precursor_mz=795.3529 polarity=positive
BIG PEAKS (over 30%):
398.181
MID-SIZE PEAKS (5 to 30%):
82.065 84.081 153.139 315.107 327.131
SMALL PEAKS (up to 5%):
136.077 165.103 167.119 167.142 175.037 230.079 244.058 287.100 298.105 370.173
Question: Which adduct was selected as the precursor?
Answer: [2M+H]+
Question: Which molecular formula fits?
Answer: C18H22F3N5O2
Question: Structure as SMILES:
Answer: FC(F)(F)Oc1cccc(CN(C)C(=O)c2nnn(C3CCNCC3)c2C)c1
Question: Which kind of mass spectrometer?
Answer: Bruker timsTOF Pro 2
Question: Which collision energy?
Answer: 20/40/60 eV combined
Question: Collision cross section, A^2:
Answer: 276.3
